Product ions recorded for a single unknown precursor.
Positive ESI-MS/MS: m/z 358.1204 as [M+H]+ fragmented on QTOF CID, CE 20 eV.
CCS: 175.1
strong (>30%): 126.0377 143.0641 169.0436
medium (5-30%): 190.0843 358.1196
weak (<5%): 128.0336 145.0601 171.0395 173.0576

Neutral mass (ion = [M+H]+): 358.1204 - 1.0073 = 357.1131 Da.
Within 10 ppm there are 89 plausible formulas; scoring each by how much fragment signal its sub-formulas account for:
C11H16FN9O2S -0.1 ppm, 100%
C13H19F4N3O2S -0.8 ppm, 100%
C12H20N7O2PS -1.6 ppm, 100%
C16H18F3N3OS +2.4 ppm, 100%
C14H20F4NO3P +4.0 ppm, 100%
Coverage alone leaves C16H18F3N3OS and C11H16FN9O2S tied. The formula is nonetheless C16H18F3N3OS (+2.4 ppm, RDBE 8).
Reading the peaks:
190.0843 C9H11F3N+, loss of C7H8N2OS
173.0576 C9H8F3+, loss of C7H11N3OS
169.0436 C7H9N2OS+, loss of C9H10F3N
143.0641 C6H11N2S+, loss of C10H8F3NO
126.0377 C6H8NS+, loss of C10H11F3N2O
Each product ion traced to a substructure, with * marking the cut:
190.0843 *NCc1ccccc1CC(F)(F)F
173.0576 *Cc1ccccc1CC(F)(F)F
169.0436 *C(=O)NC(C)c1nc(C)cs1
143.0641 *NC(C)c1nc(C)cs1
On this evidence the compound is 3-[1-(4-methyl-1,3-thiazol-2-yl)ethyl]-1-{[2-(2,2,2-trifluoroethyl)phenyl]methyl}urea (C16H18F3N3OS), SMILES Cc1csc(C(C)NC(=O)NCc2ccccc2CC(F)(F)F)n1.
